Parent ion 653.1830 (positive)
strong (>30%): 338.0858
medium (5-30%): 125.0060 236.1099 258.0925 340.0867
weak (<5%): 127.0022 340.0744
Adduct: [2M+Na]+
Formula: C14H21NO3S2
Fragments: 338.0858 C14H21NNaO3S2+, 258.0925 C13H17NNaOS+, 236.1099 C13H18NOS+, 125.0060 C6H5OS+
Smiles: Cc1cscc1C(=O)N(C)C1CCCCC1S(C)(=O)=O
Instrument: Bruker timsTOF Pro 2
Collision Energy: 60 eV
Ccs: 240.1
